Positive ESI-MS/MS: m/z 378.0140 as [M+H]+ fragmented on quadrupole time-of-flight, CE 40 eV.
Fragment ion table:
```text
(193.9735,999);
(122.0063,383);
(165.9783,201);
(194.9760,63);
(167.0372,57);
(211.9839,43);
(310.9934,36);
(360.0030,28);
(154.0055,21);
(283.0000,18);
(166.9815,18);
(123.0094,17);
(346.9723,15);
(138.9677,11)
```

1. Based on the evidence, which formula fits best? C16H12ClN3O2S2
2. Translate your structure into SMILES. CNC(=O)c1ccc(Cl)c(NC(=O)c2csc(-c3cccs3)n2)c1
